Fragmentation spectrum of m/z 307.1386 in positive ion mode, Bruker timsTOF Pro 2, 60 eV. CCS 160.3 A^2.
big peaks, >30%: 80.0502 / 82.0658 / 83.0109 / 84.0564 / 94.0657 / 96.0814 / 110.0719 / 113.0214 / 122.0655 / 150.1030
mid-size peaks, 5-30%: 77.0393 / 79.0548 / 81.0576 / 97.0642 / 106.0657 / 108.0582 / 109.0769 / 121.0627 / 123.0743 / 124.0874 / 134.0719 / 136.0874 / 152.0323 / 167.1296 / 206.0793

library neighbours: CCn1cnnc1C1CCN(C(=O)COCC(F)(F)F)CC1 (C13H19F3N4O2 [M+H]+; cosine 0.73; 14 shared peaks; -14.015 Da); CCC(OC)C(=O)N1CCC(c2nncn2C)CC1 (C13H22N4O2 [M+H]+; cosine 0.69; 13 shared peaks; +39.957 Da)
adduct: [M+H]+
candidate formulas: C9H18F4N4O3 (-0.6 ppm), C12H17F3N4O2 (+3.1 ppm), C15H24F2S2 (+8.4 ppm); 30 CHNOPSFCl formulas within 10 ppm
formula: C12H17F3N4O2
smiles: Cn1cnnc1C1CCN(C(=O)COCC(F)(F)F)CC1
